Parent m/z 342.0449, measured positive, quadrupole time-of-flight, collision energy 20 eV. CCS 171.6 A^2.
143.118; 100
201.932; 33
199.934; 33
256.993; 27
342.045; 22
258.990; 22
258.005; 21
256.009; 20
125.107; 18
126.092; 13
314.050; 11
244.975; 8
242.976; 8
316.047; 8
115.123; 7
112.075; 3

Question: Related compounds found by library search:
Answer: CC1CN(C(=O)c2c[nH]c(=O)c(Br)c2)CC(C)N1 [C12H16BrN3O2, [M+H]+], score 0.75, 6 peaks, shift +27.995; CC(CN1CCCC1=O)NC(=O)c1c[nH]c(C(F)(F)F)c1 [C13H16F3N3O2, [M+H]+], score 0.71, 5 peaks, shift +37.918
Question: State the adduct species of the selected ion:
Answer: [M+H]+
Question: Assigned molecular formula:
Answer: C13H16BrN3O3
Question: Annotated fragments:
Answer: 256.993 C9H10BrN2O2+, 256.009 C9H11BrN3O+, 199.934 C6H3BrNO2+, 143.118 C7H15N2O+, 125.107 C7H13N2+
Question: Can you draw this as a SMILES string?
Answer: c1(Br)cc(C(=O)N2CCN(C)C(=O)C2(C)C)c[nH]c1=O
